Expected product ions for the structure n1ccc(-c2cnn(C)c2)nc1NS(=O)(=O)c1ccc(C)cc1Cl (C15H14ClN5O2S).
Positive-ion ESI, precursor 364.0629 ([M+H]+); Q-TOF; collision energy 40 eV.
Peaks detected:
119.049 (13), 125.016 (100, C7H6Cl+), 132.056 (24), 134.062 (47), 141.012 (32), 147.067 (74, C7H7N4+), 148.075 (71), 153.022 (20), 159.067 (24), 160.064 (11), 174.078 (57), 175.086 (86), 188.977 (15, C7H6ClO2S+), 238.040 (38, C8H8N5O2S+), 263.117 (13), 364.063 (14, C15H15ClN5O2S+)
